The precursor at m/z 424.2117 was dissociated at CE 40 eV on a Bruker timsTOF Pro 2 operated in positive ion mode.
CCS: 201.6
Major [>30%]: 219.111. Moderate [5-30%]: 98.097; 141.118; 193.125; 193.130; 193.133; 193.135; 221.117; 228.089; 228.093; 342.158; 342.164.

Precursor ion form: [M+Na]+. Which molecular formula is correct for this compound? C21H28FN5O2. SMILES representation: Cn1ccnc1C(NC(=O)NCCCN1CCCCCC1=O)c1cccc(F)c1.
